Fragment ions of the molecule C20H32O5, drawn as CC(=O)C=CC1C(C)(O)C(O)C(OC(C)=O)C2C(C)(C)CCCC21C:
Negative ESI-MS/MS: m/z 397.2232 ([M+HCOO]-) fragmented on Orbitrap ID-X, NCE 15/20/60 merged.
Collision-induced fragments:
44.9978[100] 59.0134[3] 71.0136[3] 73.0292[4] 351.2152[31] 397.2212[9]
